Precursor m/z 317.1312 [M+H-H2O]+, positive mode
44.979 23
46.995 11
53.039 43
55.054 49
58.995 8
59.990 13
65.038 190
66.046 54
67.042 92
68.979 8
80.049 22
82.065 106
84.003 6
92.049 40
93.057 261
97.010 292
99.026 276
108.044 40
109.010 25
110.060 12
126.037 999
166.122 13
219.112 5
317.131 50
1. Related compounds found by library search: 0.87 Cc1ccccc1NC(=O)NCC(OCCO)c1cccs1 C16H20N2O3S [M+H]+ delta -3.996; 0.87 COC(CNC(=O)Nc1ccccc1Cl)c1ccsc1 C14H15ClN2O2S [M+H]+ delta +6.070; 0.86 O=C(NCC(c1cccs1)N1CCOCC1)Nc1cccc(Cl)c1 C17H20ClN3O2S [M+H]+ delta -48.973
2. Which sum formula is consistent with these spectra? C17H22N2O3S
3. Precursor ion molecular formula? C17H21N2O2S+
4. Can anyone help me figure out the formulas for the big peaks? 126.037 C6H8NS+; 99.026 C5H7S+; 97.010 C5H5S+; 93.057 C6H7N+; 65.038 C5H5+
5. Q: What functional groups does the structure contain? alcohol; urea; benzene ring; thiophene
6. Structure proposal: C(C)CCOc1ccc(NC(=O)NCC(O)c2cccs2)cc1
7. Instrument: Orbitrap ID-X, MSn scans merged into one pseudo-MS2
8. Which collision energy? NCE 20/30/40/60 merged
